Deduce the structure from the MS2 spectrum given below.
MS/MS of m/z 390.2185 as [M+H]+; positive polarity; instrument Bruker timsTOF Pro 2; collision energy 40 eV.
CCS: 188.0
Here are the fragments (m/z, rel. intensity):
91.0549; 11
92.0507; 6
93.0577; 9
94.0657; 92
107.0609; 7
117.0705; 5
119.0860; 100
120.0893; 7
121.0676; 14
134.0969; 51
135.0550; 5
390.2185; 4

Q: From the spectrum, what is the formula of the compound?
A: C24H27N3O2
Q: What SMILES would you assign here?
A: CCc1ccc(CN(Cc2cccnc2)C(=O)NCc2cccc(OC)c2)cc1
